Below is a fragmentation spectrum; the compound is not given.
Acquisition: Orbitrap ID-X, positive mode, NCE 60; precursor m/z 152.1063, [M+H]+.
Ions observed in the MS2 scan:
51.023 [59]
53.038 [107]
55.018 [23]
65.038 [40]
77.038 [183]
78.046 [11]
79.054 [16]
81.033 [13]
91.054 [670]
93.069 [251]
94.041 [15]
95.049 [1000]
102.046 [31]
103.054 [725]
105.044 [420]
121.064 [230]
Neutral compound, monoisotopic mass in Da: 151.0997
Parent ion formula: C9H14NO+
Exercise: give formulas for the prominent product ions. 103.054 C8H7+, 95.049 C6H7O+, 91.054 C7H7+
Any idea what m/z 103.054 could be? C8H7+
The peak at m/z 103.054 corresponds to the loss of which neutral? CH7NO
Which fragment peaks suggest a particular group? 91.054 = benzyl/tropylium, 77.038 = phenyl
What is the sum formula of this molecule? C9H13NO
How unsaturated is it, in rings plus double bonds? 4
What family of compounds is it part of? Benzene and substituted derivatives
NP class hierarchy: Alkaloids / Tyrosine alkaloids / Phenylethylamines
What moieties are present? phenol, secondary amine, benzene ring
State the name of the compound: N-Methyltyramine
Enter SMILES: CNCCc1ccc(O)cc1
Found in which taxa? Hordeum vulgare, Vachellia rigidula, Senegalia berlandieri, Homo sapiens, among others
